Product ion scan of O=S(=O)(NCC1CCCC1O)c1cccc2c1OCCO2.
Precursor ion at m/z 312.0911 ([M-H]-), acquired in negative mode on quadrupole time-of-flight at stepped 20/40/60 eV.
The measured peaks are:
tall (above 30% of base peak): 312.092
medium (5-30%): 108.022 109.030 122.025 171.984 188.003 214.018 286.077
